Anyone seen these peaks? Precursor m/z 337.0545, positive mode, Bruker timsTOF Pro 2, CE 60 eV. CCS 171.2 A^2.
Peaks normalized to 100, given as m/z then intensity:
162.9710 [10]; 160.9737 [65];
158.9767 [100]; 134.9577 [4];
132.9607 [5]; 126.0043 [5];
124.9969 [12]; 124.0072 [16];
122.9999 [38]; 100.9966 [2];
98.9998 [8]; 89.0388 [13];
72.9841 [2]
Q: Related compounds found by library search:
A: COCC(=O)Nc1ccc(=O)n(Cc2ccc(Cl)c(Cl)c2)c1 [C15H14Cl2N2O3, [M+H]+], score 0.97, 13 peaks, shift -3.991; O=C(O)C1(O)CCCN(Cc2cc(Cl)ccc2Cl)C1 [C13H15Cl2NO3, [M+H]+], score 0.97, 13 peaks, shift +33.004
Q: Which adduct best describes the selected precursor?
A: [M+H]+
Q: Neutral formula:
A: C13H18Cl2N2O2S
Q: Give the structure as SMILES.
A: CCNS(=O)(=O)C1CCN(Cc2cccc(Cl)c2Cl)C1
